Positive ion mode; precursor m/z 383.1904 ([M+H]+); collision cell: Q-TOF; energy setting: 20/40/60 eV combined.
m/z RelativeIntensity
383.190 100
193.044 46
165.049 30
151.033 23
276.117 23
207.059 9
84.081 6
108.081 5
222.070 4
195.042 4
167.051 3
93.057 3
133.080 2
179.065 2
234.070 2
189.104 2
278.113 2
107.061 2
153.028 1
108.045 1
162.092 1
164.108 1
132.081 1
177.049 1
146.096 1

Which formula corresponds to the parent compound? C21H26N4OS
Substructures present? amide; aniline nitrogen; benzene ring; piperidine; imidazole; thiazole
What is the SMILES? Cc1cn2c(CCC(=O)N3CCC(N(C)c4ccccc4)CC3)csc2n1
